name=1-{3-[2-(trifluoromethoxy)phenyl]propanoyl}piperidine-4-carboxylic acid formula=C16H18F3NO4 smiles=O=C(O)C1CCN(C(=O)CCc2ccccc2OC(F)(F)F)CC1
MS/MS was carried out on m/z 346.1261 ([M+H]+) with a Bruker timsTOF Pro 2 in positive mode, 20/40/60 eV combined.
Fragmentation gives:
dominant, >30%	130.087 [C6H12NO2+], 346.127 [C16H19F3NO4+]
intermediate, 5-30%	84.082 [C5H10N+], 103.055, 109.046, 112.077 [C6H10NO+], 123.062, 175.037 [C8H6F3O+], 189.053, 260.130, 326.120 [C16H18F2NO4+]
